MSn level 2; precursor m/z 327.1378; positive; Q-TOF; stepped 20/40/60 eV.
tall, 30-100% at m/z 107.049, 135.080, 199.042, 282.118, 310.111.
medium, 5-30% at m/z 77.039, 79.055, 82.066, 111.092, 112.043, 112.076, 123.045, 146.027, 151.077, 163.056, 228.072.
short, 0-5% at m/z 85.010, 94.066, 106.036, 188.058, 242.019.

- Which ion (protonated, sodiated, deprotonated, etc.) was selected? [M+H]+
- Determine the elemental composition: C15H22N2O4S
- Proposed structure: CCOc1cc(C)ccc1S(=O)(=O)N1CCC(C(N)=O)CC1
- What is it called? 1-(2-ethoxy-4-methylbenzenesulfonyl)piperidine-4-carboxamide
